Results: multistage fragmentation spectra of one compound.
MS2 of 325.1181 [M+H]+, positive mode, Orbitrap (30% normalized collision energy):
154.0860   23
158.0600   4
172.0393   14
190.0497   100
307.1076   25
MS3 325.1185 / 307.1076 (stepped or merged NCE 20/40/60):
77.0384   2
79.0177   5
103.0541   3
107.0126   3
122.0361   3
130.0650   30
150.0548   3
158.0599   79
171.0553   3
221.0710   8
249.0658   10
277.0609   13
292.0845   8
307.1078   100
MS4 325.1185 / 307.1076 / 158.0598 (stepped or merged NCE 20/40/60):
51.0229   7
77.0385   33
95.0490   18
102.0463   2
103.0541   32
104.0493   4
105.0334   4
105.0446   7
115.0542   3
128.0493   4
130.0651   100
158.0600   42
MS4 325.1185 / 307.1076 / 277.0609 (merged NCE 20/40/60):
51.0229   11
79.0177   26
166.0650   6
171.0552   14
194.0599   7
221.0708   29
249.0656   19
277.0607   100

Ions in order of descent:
C18H17N2O4+, minus H2O gives C18H15N2O3+, minus C2H6 gives C16H9N2O3+
Which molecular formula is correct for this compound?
C18H16N2O4
Structure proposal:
O=C(Nc1ccc(OC)cc1OC)c1c[nH]c2ccccc2c1=O
